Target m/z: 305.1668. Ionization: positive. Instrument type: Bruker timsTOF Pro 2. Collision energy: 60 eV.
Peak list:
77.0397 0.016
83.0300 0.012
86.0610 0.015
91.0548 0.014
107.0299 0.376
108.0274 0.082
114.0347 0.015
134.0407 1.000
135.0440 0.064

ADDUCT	[M+H]+
FORMULA	C17H21FN2O2
SMILES	c1c(CN2CCOCC2C2CCCC2O)ccc(F)c1C#N
NAME	2-fluoro-5-{[3-(2-hydroxycyclopentyl)morpholin-4-yl]methyl}benzonitrile
